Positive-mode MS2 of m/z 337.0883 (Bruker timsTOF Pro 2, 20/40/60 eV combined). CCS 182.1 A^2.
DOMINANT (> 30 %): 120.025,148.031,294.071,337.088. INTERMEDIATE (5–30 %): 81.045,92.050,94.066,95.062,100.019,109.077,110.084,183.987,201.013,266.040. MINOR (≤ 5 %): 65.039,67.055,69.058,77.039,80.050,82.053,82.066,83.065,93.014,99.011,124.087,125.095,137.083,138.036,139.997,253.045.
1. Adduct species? [M+H]+
2. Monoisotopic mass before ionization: 336.0805
3. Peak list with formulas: 201.013 C7H6FN2O2S+; 183.987 C7H3FNO2S+; 120.025 C7H3FN+; 82.066 C5H8N+; 67.055 C5H7+
4. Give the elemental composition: C13H13FN6O2S
5. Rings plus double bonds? 10
6. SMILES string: N#Cc1ccc(S(=O)(=O)NC2CCc3nnnn3CC2)cc1F
